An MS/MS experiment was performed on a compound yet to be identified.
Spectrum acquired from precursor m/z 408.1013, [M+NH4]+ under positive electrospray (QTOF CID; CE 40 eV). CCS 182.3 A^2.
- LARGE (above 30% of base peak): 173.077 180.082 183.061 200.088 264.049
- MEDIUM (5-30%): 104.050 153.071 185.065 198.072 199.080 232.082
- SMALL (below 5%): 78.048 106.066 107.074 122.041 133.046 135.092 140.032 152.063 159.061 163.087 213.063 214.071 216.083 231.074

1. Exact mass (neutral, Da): 390.0661
2. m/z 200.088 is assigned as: C10H12F2NO+
3. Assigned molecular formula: C16H14F4N2O3S
4. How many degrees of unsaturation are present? 9
5. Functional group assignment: amide, aniline nitrogen, sulfonamide, benzene ring, trifluoromethyl, aryl fluoride
6. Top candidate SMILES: CN(Cc1cccc(NS(=O)(=O)c2ccccc2F)c1)C(=O)C(F)(F)F
7. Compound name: 2,2,2-trifluoro-N-{[3-(2-fluorobenzenesulfonamido)phenyl]methyl}-N-methylacetamide
